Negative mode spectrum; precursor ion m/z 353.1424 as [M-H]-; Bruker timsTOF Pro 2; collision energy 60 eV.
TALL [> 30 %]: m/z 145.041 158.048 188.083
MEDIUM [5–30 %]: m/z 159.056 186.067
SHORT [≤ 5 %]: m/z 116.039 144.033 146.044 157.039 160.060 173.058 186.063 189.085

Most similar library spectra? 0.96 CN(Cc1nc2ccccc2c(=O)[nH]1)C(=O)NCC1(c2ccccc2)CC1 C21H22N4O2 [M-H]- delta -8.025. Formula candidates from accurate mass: C14H22F4N4S (-1.3 ppm), C19H19FN4O2 (+1.3 ppm), C11H23F5N4OS (-4.5 ppm), C11H24ClFN8S (-5.8 ppm), C14H17F3N8 (-8.9 ppm); 66 CHNOPSFCl formulas within 10 ppm. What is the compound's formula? C19H19FN4O2. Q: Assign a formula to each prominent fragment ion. 188.083 C10H10N3O-, 186.067 C10H8N3O-, 158.048 C9H6N2O-, 157.039 C9H5N2O-, 145.041 C8H5N2O-. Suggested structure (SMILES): CN(Cc1nc2ccccc2c(=O)[nH]1)C(=O)NCCc1ccccc1F.
